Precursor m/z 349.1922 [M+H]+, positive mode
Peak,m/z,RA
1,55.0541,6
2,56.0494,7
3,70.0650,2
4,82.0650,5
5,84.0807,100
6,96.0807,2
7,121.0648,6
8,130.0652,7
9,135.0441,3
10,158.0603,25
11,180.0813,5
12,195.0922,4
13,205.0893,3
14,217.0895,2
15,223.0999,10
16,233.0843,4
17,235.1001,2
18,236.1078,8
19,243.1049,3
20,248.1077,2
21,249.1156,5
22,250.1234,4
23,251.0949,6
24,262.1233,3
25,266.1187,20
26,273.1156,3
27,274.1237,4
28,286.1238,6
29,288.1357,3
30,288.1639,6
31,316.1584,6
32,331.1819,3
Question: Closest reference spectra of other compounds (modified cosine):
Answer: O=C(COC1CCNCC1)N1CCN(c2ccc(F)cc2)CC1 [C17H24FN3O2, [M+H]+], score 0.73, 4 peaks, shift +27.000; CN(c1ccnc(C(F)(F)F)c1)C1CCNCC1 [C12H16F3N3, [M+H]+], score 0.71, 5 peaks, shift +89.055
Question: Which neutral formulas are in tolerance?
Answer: C20H29O3P (-1.5 ppm), C22H24N2O2 (+3.3 ppm), C14H29ClN6S (-3.9 ppm); 21 CHNOPSFCl formulas within 5 ppm
Question: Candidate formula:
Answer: C22H24N2O2
Question: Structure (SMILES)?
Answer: COc1ccc(-c2cc(C(O)C3CCCCN3)c3ccccc3n2)cc1
Question: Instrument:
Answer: Orbitrap ID-X
Question: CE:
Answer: 60% (normalized)
